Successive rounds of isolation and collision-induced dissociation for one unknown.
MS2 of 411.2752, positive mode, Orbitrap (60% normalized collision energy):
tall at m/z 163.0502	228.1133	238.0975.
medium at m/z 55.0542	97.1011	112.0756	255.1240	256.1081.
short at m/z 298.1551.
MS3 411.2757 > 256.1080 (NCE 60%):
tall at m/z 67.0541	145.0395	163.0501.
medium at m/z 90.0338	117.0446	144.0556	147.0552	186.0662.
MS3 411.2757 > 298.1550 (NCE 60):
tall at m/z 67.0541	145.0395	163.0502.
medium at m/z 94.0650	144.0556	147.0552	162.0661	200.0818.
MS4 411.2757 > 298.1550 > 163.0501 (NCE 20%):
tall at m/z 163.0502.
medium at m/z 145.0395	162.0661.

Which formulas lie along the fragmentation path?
C24H35N4O2+ -(C10H21N)-> C14H14N3O2+
C24H35N4O2+ -(C7H15N)-> C17H20N3O2+
Note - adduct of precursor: [M+H]+. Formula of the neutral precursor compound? C24H34N4O2. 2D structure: CCCOc1nc2ccccc2nc1N1CCCC(C(=O)NC2CCCCC2C)C1.
